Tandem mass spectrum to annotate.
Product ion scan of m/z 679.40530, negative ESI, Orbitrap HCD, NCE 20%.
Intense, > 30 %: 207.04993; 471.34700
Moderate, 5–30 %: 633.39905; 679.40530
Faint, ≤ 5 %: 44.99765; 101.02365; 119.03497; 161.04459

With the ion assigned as [M+HCOO]-, the free molecule has mass 679.40530 - 44.9982 = 634.4071.
5 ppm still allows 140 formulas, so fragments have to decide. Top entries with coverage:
C35H53F3N4O3 +0.2 ppm, 100%
C33H50N10O3 +0.6 ppm, 100%
C37H59FO5S +0.6 ppm, 100%
C26H56F2N6O9 -0.9 ppm, 100%
C36H58O9 -1.6 ppm, 100%
Equal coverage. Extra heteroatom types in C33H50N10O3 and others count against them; C36H58O9 stands (-1.6 ppm, RDBE 8).
Fragment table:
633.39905 C36H57O9-, loss of formic acid from the adduct (CH2O2)
471.34700 C30H47O4-, loss of C7H12O7
207.04993 C7H11O7-, loss of C30H48O4
44.99765 CHO2-, loss of C36H58O9
For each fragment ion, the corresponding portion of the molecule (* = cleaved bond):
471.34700 *OC(=O)C12CCC(C)(C)CC1C1=CCC3C4(C)CCC(O)C(C)(CO)C4CCC3(C)C1(C)CC2
207.04993 *C(=O)OC1OC(CO)C(O)C(O)C1O
With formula C36H58O9, the structure that explains the spectrum is C1C=C2C3CC(C)(C)CCC3(C(=O)OC3OC(CO)C(O)C(O)C3O)CCC2(C)C2(C)CCC3C(C)(CO)C(O)CCC3(C)C12.
Stereochemistry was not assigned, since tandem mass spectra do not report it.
